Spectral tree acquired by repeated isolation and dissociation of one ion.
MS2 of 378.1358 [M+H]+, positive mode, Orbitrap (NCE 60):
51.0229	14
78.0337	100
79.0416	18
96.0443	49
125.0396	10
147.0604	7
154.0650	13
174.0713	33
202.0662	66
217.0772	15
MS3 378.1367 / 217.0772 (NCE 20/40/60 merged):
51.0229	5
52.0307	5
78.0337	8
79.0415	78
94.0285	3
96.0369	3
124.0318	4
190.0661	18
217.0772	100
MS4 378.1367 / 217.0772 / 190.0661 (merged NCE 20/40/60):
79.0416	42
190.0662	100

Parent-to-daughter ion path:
C20H17FN5O2+, minus C8H7N3O gives C12H10FN2O+, minus CHN gives C11H9FNO+
Molecular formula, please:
C20H16FN5O2
Structure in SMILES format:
O=C(Cn1nnc2ccccc21)NCc1ccc(Oc2cccnc2)c(F)c1
